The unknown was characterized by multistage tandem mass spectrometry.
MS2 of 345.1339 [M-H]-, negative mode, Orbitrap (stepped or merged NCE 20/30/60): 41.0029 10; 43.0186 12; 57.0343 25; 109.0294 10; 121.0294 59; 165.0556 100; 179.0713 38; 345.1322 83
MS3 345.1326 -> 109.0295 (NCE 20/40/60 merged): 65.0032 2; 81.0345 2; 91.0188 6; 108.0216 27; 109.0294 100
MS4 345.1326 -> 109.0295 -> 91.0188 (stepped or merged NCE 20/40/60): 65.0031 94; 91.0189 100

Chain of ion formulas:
C19H21O6- -(C13H16O4)-> C6H5O2- -(H2O)-> C6H3O-
{"formula": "C19H22O6", "class": "Linear diarylheptanoids", "smiles": "O=C(CCc1ccc(O)c(O)c1)CCC(O)Cc1ccc(O)c(O)c1"}
